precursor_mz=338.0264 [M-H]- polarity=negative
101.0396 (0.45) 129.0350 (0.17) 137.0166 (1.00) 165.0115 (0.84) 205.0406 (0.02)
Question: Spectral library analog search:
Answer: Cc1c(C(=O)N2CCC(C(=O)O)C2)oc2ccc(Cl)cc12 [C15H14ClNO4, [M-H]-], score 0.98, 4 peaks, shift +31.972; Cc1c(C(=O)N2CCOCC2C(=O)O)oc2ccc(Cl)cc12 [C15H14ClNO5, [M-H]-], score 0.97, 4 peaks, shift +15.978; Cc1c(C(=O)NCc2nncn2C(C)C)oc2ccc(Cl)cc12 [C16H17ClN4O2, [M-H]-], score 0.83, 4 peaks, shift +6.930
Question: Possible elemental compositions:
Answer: C15H14ClNO4S (+1.4 ppm), C15H8F3NO5 (-5.3 ppm), C9H19Cl2NO6S (+7.9 ppm), C12H18ClNO4S2 (-8.6 ppm); 107 CHNOPSFCl formulas within 10 ppm
Question: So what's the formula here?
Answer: C15H14ClNO4S
Question: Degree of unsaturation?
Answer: 9
Question: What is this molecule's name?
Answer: 3-(5-chloro-3-methyl-1-benzofuran-2-amido)thiolane-3-carboxylic acid
Question: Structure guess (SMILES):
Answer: Cc1c(C(=O)NC2(C(=O)O)CCSC2)oc2ccc(Cl)cc12
Question: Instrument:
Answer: Bruker timsTOF Pro 2
Question: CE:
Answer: 60 eV
Question: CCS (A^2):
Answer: 182.5
